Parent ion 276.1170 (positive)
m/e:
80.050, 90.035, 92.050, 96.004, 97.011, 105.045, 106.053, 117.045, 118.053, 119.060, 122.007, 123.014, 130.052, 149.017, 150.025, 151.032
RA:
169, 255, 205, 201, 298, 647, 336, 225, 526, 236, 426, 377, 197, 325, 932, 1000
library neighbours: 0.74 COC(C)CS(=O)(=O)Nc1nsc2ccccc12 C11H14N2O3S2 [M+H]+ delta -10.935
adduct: [M+H]+
candidate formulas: C9H20F2NO4P (-0.3 ppm), C14H17N3OS (+1.8 ppm), C12H22NO2PS (-4.2 ppm); 26 CHNOPSFCl formulas within 10 ppm
formula: C14H17N3OS
smiles: CC(C(=O)N1CCc2c(sc(N)c2C#N)C1)C1CC1
name: 2-amino-6-(2-cyclopropylpropanoyl)-4H,5H,6H,7H-thieno[2,3-c]pyridine-3-carbonitrile
instrument: Bruker timsTOF Pro 2
collision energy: 60 eV
ccs: 168.2
